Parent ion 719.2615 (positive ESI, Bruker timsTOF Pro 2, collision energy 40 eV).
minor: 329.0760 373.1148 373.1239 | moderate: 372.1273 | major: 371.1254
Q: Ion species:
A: [2M+Na]+
Q: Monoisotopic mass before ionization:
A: 348.1353
Q: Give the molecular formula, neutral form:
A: C17H21ClN4O2
